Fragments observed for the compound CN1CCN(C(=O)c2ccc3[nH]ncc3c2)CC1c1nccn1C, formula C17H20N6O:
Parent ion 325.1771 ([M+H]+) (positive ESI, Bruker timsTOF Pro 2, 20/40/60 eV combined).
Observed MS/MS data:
(83.0605) 38 [C4H7N2+]
(90.0341) 7 [C6H4N+]
(117.0451) 25 [C7H5N2+]
(131.0606) 5 [C8H7N2+]
(145.0402) 100 [C8H5N2O+]
(173.0718) 8 [C10H9N2O+]
(243.1248) 42 [C13H15N4O+]
(325.1777) 27 [C17H21N6O+]
Collision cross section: 177.8
